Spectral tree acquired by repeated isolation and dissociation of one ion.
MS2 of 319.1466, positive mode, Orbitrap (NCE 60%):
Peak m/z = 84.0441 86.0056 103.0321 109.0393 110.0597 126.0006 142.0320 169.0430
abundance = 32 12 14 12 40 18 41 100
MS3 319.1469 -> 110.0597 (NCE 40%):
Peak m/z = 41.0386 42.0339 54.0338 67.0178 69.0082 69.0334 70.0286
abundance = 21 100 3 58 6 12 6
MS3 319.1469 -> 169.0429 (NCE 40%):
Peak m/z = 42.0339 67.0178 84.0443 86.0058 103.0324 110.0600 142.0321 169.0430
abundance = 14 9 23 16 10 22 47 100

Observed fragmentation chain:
C17H23N2O2S+ -(C10H14O)-> C7H9N2OS+
Ionization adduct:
[M+H]+
Composition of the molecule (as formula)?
C17H22N2O2S
Best-matching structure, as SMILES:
Cc1cc(=O)nc(SCCOc2ccc(C(C)(C)C)cc2)[nH]1
